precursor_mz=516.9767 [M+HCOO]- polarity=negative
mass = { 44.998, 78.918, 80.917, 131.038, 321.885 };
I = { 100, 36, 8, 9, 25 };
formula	C21H18Br2N2O
fragments	78.918 Br-
smiles	OC(CNc1ccccc1)Cn1c2ccc(Br)cc2c2cc(Br)ccc21
name	P7C3
instrument	Orbitrap ID-X
collision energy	NCE 60%
